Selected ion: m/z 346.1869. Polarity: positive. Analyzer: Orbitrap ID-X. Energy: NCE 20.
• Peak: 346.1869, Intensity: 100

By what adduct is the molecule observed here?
[M+H]+
Possible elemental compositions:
C13H28FNO8 (-0.8 ppm), C17H23N5O3 (-1.4 ppm), C12H23F4N5O2 (+2.4 ppm), C11H29Cl2N7O (-4.2 ppm), C10H28FN7OS2 (+4.5 ppm); 19 CHNOPSFCl formulas within 5 ppm
Give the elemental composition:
C17H23N5O3
Formula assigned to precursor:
C17H24N5O3+
